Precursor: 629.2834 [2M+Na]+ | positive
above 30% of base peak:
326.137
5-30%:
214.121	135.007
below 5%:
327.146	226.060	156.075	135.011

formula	C17H21NO4
name	2-{[(4-phenyloxan-4-yl)methyl]carbamoyl}cyclopropane-1-carboxylic acid
smiles	O=C(O)C1CC1C(=O)NCC1(c2ccccc2)CCOCC1
instrument	Bruker timsTOF Pro 2
collision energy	60 eV
ccs	240.1
